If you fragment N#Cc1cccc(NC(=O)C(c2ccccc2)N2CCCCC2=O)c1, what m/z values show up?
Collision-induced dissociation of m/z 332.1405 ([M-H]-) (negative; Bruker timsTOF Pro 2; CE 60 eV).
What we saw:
81.035	100
83.051	49
117.047	24
77.041	4
